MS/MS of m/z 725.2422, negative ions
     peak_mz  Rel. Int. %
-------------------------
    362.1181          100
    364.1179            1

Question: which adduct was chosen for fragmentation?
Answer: [2M-H]-
Question: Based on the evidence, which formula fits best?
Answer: C17H21N3O4S
Question: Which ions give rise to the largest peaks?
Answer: 362.1181 C17H20N3O4S-
Question: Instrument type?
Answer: Bruker timsTOF Pro 2
Question: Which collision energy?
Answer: 40 eV
Question: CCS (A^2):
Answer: 250.4
